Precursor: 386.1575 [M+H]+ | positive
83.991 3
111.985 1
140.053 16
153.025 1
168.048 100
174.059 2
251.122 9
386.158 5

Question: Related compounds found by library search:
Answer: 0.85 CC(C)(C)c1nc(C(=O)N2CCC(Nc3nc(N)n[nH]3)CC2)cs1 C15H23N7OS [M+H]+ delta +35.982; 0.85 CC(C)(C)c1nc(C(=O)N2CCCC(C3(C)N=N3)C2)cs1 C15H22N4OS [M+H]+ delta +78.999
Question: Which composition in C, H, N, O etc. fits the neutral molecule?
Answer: C17H27N3O3S2
Question: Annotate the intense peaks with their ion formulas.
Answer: 251.122 C13H19N2OS+; 168.048 C8H10NOS+; 140.053 C7H10NS+
Question: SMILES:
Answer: O=C(c1cnc(C(C)(C)C)s1)N1CCC(N2CCS(=O)(=O)CC2)CC1
Question: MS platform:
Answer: Bruker timsTOF Pro 2
Question: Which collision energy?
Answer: 40 eV
Question: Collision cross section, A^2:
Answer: 191.1
